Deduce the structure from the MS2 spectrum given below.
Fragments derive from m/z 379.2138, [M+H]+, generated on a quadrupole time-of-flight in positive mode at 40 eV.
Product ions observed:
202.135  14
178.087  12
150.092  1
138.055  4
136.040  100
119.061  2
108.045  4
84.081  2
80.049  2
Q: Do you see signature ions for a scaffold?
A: 84.081 = tetrahydropyridinium (piperidine type)
Q: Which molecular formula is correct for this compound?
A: C22H26N4O2
Q: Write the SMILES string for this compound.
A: CCCOc1nc(C)ccc1C(=O)N1CCC(c2c[nH]c3ncccc23)CC1
